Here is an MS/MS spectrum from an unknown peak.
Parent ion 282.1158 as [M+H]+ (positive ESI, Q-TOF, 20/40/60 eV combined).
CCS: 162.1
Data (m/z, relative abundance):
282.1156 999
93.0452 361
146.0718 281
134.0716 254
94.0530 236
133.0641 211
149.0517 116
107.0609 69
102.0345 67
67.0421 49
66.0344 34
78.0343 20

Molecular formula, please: C15H12FN5. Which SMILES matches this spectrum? N#Cc1ccc(NCCc2nnc3ccccn23)c(F)c1.
